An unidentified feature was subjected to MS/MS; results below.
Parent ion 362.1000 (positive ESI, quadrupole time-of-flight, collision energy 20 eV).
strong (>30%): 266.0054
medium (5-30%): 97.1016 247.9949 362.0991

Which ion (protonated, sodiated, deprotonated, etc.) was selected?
[M+H]+
Which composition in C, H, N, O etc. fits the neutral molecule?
C16H21ClFNO3S
What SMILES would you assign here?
CC1CCCCC1N(C)C(=O)CS(=O)(=O)c1ccc(F)c(Cl)c1
What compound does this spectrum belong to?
2-(3-chloro-4-fluorobenzenesulfonyl)-N-methyl-N-(2-methylcyclohexyl)acetamide
